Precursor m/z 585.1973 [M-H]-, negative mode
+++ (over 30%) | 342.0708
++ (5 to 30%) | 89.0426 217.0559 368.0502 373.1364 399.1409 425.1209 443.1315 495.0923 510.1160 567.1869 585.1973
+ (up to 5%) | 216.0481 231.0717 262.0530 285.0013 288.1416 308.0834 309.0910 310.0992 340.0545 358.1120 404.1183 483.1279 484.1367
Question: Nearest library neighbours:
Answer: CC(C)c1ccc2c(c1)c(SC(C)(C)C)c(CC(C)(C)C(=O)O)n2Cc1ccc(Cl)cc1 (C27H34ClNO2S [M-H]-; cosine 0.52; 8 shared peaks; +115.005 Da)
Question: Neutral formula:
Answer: C34H35ClN2O3S
Question: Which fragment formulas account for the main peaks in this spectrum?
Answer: 567.1869 C34H32ClN2O2S-, 495.0923 C29H20ClN2O2S-, 342.0708 C19H17ClNOS-, 310.0992 C19H17ClNO-, 89.0426 C4H9S-
Question: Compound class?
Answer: Organoheterocyclic compounds / Quinolines and derivatives
Question: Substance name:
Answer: Quiflapon
Question: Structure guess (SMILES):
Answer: CC(C)(C)Sc1c(CC(C)(C)C(=O)O)n(Cc2ccc(Cl)cc2)c2ccc(OCc3ccc4ccccc4n3)cc12
Question: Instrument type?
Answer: Orbitrap ID-X
Question: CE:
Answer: NCE 30%
